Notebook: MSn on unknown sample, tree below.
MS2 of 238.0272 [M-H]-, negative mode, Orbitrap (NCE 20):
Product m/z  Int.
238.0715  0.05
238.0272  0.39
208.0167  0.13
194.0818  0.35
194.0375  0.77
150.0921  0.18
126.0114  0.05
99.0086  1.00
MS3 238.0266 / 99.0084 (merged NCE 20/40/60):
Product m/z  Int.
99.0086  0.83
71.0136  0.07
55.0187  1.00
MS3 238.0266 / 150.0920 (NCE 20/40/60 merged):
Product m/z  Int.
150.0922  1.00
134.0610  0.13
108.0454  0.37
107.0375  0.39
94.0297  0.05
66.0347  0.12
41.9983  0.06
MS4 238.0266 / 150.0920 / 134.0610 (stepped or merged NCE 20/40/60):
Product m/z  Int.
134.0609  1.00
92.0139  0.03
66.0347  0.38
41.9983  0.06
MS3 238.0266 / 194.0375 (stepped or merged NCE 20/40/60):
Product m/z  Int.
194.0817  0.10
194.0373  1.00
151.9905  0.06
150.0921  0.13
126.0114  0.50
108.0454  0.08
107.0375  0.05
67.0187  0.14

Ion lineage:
C11H9ClNO3-, minus C7H6ClN gives C4H3O3-
C11H9ClNO3-, minus CO2 gives C10H9ClNO-
{"formula": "C11H10ClNO3", "smiles": "O=C(O)C1CC(=O)N(c2cccc(Cl)c2)C1", "name": "1-(3-chlorophenyl)-5-oxopyrrolidine-3-carboxylic acid"}
